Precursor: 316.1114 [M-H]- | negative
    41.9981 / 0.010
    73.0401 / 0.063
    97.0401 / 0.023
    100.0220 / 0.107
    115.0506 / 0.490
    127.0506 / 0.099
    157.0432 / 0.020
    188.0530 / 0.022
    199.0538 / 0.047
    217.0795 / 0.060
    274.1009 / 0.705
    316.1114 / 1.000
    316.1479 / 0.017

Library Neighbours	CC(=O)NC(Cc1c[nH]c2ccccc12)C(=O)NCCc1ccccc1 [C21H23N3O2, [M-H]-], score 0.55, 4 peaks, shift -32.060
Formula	C16H19N3O2S
Fragments	274.1009 C14H16N3OS-, 127.0506 C5H7N2O2-, 115.0506 C4H7N2O2-, 100.0220 C4H6NS-, 73.0401 C2H5N2O-
Groups	amide; benzene ring; thiazole
Smiles	CC(=O)NCC(=O)NCc1sc(-c2ccccc2C)nc1C
Instrument	Orbitrap ID-X
Collision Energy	20% (normalized)
